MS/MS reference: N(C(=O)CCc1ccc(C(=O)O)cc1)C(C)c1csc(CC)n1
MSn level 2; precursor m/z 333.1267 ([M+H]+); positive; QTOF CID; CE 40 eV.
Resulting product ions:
85.011 97
125.030 56
140.053 999
Ion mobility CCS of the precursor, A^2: 170.0
